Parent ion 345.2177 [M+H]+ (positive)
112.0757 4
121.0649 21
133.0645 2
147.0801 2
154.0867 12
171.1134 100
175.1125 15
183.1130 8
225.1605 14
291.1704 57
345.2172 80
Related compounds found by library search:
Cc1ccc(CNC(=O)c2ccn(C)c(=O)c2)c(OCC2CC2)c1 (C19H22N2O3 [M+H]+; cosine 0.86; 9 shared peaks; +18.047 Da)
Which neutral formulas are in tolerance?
C11H30FN6O3P (+0.9 ppm), C20H28N2O3 (+1.3 ppm), C14H30F2N2O5 (-5.4 ppm); 27 CHNOPSFCl formulas within 10 ppm
Assigned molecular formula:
C20H28N2O3
Ring/double-bond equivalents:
8
Substructure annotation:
amide, benzene ring, piperidine
2D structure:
CC(=O)N1CCC(C(=O)NCc2ccc(C)cc2OCC2CC2)CC1
So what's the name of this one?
1-acetyl-N-{[2-(cyclopropylmethoxy)-4-methylphenyl]methyl}piperidine-4-carboxamide
Which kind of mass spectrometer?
Bruker timsTOF Pro 2
Which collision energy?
20 eV
Collision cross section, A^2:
183.2
